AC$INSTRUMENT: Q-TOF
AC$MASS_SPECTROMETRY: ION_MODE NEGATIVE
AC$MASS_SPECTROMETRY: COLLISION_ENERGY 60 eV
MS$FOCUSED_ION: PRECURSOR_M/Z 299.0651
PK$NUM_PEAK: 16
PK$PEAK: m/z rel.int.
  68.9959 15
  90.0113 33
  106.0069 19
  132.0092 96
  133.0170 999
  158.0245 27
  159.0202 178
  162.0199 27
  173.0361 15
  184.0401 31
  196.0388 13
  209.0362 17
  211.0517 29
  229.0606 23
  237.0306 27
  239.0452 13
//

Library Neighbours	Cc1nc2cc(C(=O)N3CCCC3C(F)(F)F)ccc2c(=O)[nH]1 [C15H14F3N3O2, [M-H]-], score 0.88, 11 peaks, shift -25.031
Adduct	[M-H]-
Formula	C13H11F3N2O3
Precursor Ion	C13H10F3N2O3-
Rdbe	8
Smiles	O=C(c1ccc2oc(=O)[nH]c2c1)N1CCCC1C(F)(F)F
